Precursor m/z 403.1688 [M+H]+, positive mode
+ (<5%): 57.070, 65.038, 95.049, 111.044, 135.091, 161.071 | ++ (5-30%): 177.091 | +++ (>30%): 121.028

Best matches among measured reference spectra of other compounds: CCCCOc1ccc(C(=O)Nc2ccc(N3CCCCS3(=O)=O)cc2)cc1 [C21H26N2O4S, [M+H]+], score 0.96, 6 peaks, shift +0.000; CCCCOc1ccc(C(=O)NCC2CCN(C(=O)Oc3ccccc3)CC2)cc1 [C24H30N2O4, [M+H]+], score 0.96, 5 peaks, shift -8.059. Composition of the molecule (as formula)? C21H26N2O4S. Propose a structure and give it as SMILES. CCCCOc1ccc(C(=O)Nc2cc(N3CCCS3(=O)=O)ccc2C)cc1. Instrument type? Orbitrap ID-X. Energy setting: NCE 60%.
